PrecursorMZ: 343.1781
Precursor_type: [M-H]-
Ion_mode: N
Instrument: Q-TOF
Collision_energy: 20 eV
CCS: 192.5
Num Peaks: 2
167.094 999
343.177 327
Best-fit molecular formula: C18H24N4O3
What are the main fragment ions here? 167.094 C7H11N4O-
Assign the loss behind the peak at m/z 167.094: C11H12O2
Resolved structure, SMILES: CCCOc1cccc(CC(=O)N2CC(OC)C(c3c[nH]nn3)C2)c1
